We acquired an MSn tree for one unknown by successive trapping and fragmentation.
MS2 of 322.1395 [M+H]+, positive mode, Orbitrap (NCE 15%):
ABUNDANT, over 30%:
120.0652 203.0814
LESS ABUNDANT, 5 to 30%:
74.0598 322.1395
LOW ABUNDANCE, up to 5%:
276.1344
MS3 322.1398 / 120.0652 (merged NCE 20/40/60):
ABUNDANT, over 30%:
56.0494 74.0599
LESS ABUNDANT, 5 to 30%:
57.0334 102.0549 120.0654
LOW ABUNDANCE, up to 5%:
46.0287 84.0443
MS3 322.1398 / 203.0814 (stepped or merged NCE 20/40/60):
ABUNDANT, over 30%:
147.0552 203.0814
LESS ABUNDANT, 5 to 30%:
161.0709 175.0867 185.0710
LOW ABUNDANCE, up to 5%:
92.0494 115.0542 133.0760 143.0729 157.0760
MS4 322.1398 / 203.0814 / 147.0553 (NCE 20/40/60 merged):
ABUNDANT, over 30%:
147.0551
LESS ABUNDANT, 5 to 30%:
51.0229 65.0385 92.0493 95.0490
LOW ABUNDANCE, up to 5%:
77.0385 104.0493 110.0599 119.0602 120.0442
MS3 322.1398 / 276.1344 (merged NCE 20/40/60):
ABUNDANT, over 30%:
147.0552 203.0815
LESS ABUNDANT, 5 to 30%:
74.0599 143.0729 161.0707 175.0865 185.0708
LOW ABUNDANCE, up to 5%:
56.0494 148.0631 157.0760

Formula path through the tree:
C15H20N3O5+, minus C11H10N2O2 gives C4H10NO3+
C15H20N3O5+, minus C4H9NO3 gives C11H11N2O2+, minus C3H4O gives C8H7N2O+
C15H20N3O5+, minus CH2O2 gives C14H18N3O3+
Which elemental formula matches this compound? C15H19N3O5
2D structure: CC(O)(CNC(=O)CCCc1ccc2[nH]c(=O)[nH]c2c1)C(=O)O
